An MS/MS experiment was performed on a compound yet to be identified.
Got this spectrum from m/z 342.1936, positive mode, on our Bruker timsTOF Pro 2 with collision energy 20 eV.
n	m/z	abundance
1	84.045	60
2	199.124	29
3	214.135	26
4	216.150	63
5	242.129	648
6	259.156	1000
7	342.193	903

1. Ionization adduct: [M+H]+
2. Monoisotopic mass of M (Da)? 341.1852
3. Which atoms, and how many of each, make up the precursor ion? C18H24N5O2+
4. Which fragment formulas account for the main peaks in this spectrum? 259.156 C14H19N4O+; 242.129 C14H16N3O+; 216.150 C13H18N3+; 84.045 C4H6NO+
5. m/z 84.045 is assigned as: C4H6NO+
6. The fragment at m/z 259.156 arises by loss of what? C4H5NO
7. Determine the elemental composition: C18H23N5O2
8. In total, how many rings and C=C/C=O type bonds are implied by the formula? 10
9. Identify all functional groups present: lactam; urea; benzene ring; pyrazole
10. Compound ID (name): 3-[1-(4-methylphenyl)-5-propyl-1H-pyrazol-4-yl]-1-(5-oxopyrrolidin-3-yl)urea
11. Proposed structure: C1NC(=O)CC1NC(=O)Nc1cnn(-c2ccc(C)cc2)c1CCC
